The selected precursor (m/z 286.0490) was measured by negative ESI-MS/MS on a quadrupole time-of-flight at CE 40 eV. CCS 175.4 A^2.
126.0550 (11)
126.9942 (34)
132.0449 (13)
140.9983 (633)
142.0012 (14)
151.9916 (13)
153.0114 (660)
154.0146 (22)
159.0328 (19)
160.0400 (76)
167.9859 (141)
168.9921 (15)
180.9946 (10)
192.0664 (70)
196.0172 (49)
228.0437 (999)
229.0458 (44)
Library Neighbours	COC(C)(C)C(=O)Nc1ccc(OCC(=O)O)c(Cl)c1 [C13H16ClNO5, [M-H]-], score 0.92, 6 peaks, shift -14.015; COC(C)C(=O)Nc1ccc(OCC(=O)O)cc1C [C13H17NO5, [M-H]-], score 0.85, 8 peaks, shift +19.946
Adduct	[M-H]-
Neutral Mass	287.0561
Formula	C12H14ClNO5
Fragments	228.0437 C10H11ClNO3-; 192.0664 C10H10NO3-; 167.9859 C7H3ClNO2-; 160.0400 C9H6NO2-; 153.0114 C8H6ClO-
Groups	carboxylic acid, amide, methoxy, benzene ring, aryl chloride
Name	2-[2-chloro-4-(2-methoxypropanamido)phenoxy]acetic acid
Smiles	COC(C)C(=O)Nc1ccc(OCC(=O)O)c(Cl)c1
